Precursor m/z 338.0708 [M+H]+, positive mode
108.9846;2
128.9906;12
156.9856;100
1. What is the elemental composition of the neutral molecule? C15H13ClFN3O3
2. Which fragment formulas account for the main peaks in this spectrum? 156.9856 C7H3ClFO+, 128.9906 C6H3ClF+
3. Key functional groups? amide, benzene ring, pyrrolidine, pyrimidine, aryl fluoride, aryl chloride
4. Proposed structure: O=C(c1cc(F)ccc1Cl)N1CCC(c2cc(=O)[nH]c(=O)[nH]2)C1
5. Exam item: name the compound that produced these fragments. 6-[1-(2-chloro-5-fluorobenzoyl)pyrrolidin-3-yl]-1,2,3,4-tetrahydropyrimidine-2,4-dione
6. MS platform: Bruker timsTOF Pro 2
7. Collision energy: 40 eV
8. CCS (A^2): 170.0
